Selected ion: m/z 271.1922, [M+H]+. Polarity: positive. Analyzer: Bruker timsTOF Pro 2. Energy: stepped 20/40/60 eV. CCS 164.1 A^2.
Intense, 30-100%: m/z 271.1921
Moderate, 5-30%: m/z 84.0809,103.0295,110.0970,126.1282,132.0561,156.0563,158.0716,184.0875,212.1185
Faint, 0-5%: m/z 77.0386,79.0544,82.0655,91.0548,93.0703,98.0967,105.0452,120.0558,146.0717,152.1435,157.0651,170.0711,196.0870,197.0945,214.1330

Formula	C16H22N4
Smiles	CC(C)N1C2CCC1CN(c1ccc(C#N)cn1)CC2
Name	6-[9-(propan-2-yl)-3,9-diazabicyclo[4.2.1]nonan-3-yl]pyridine-3-carbonitrile
